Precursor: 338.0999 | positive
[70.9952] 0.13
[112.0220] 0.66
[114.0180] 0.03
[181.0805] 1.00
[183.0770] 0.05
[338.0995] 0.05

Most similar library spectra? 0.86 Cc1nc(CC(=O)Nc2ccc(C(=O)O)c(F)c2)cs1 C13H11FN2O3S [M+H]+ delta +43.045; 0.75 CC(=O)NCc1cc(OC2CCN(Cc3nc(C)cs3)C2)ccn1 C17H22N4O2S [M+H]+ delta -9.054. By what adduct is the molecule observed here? [M+H]+. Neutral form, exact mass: 337.0919. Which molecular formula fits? C15H19N3O2S2. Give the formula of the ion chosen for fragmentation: C15H20N3O2S2+. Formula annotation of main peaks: 181.0805 C9H13N2S+; 112.0220 C5H6NS+. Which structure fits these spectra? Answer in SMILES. CCOC(=O)c1csc(C2CCCN2Cc2csc(C)n2)n1. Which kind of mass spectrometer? Bruker timsTOF Pro 2. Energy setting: 20/40/60 eV combined. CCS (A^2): 173.2.
